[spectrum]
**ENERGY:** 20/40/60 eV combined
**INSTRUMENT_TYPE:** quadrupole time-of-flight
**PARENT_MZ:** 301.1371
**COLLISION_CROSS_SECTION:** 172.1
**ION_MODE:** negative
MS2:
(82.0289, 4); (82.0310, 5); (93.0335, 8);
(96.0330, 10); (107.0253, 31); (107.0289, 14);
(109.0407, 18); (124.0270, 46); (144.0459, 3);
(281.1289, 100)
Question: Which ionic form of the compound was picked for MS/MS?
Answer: [M-H]-
Question: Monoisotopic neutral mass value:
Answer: 302.1431
Question: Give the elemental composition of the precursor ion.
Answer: C17H18FN2O2-
Question: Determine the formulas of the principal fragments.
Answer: 281.1289 C17H17N2O2-, 124.0270 C5H4N2O2-, 109.0407 C5H5N2O-, 107.0289 C7H4F-, 107.0253 C5H3N2O-
Question: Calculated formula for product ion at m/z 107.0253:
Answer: C5H3N2O-
Question: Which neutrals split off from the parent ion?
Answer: FH (hydrogen fluoride) to 281.1289
Question: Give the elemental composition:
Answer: C17H19FN2O2
Question: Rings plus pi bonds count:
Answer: 9
Question: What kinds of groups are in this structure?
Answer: amide, benzene ring, aryl fluoride
Question: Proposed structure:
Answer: O=C(Cc1ccon1)NC(c1ccccc1F)C1CCCC1
Question: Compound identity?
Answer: N-[cyclopentyl(2-fluorophenyl)methyl]-2-(1,2-oxazol-3-yl)acetamide
